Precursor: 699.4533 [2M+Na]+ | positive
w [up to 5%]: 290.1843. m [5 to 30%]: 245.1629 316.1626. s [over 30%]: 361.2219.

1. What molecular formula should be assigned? C17H30N4O3
2. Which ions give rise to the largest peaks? 361.2219 C17H30N4NaO3+; 316.1626 C15H23N3NaO3+; 245.1629 C13H22N2NaO+
3. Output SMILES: CCNC(=O)NC(=O)C(C)N1CCN(C(=O)C2CCCCC2)CC1
4. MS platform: Bruker timsTOF Pro 2
5. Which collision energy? 40 eV
6. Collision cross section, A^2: 262.7
